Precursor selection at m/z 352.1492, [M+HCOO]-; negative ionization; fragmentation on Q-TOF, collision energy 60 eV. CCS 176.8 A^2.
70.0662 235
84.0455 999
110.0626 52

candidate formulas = C13H20F3N3O2 (+0.8 ppm), C15H24ClF2NO (-1.5 ppm), C10H21F4N3O3 (-3.0 ppm), C9H22N7O3P (-3.8 ppm), C19H18FN3 (+8.2 ppm); 21 CHNOPSFCl formulas within 10 ppm
formula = C13H20F3N3O2
fragments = 84.0455 C4H6NO-; 70.0662 C4H8N-
smiles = O=C(NCCC(F)(F)F)N1CCCN(C(=O)C2CC2)CC1
